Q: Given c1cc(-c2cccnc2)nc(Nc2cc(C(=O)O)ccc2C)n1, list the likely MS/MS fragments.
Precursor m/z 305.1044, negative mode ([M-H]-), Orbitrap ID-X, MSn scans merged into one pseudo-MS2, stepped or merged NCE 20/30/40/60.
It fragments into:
116.051 / 4% "C8H6N-", 130.066 / 7%, 131.061 / 17%, 157.077 / 23%, 171.067 / 8% "C9H7N4-", 193.077 / 5%, 234.103 / 7%, 244.088 / 3% "C16H10N3-", 261.114 / 100% "C16H13N4-", 305.103 / 16% "C17H13N4O2-"
